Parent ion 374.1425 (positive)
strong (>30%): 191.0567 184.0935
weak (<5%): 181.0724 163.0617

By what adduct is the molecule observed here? [M+H]+. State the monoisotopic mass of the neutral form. 373.1350. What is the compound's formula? C18H17F2N5O2. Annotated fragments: 191.0567 C8H7N4O2+, 184.0935 C10H12F2N+. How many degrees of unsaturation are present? 12. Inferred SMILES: Cn1ncc2c(=O)n(CC(=O)N3CCC(c4c(F)cccc4F)C3)cnc21. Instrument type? Orbitrap ID-X. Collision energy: NCE 20.
